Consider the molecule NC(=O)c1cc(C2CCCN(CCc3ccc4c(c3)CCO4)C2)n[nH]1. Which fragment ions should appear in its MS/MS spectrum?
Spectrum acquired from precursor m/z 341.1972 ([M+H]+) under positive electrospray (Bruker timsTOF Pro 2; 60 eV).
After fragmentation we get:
77.039 <0.09> "C6H5+",
79.054 <0.08> "C6H7+",
91.054 <0.74> "C7H7+",
103.054 <0.08> "C8H7+",
104.062 <0.08> "C8H8+",
105.069 <0.04> "C8H9+",
107.049 <0.36> "C7H7O+",
115.054 <0.07> "C9H7+",
117.070 <0.22> "C9H9+",
119.086 <0.38> "C9H11+",
127.055 <0.18> "C10H7+",
128.062 <0.36> "C10H8+",
131.049 <0.06> "C9H7O+",
132.057 <0.28> "C7H6N3+",
145.065 <0.05> "C10H9O+",
147.081 <1.00> "C10H11O+"
CCS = 187.8
